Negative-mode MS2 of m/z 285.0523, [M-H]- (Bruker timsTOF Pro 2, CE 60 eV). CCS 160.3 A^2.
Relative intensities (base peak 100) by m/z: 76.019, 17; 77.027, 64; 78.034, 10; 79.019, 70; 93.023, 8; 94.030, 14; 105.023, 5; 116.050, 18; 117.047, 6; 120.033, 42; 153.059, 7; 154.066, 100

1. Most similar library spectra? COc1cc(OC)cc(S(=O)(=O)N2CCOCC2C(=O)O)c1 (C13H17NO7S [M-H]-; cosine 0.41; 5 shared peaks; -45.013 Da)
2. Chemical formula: C14H10N2O5
3. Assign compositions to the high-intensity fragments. 120.033 C6H4N2O-
4. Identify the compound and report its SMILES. c1(=O)c2c(C(=O)O)c(C)oc2[nH]c(=O)n1-c1ccccc1
